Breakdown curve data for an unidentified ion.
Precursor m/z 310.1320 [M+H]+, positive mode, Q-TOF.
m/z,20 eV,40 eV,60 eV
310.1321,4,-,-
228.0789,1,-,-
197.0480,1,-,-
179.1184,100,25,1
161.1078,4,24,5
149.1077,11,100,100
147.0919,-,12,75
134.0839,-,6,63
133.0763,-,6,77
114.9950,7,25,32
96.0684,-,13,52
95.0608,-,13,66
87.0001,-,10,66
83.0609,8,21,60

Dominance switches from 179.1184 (C10H15N2O+) to 149.1077 (C9H13N2+) across the collision energy range.
fragments: 179.1184 C10H15N2O+, 161.1078 C10H13N2+, 149.1077 C9H13N2+, 147.0919 C9H11N2+, 134.0839 C8H10N2+, 133.0763 C8H9N2+, 114.9950 C5H4ClO+, 96.0684 C5H8N2+
formula: C15H20ClN3O2
smiles: Cn1ccnc1C(NCc1ccc(Cl)o1)C1CCOCC1
